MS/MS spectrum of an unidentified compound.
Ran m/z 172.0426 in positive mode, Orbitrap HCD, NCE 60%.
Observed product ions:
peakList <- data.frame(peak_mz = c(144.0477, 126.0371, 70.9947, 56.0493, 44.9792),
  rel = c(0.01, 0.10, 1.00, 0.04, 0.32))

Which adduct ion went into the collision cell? [M+H]+
What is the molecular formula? C7H9NO2S
Q: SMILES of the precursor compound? CCc1nc(CC(=O)O)cs1
Which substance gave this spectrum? 2-(2-ethyl-1,3-thiazol-4-yl)acetic acid
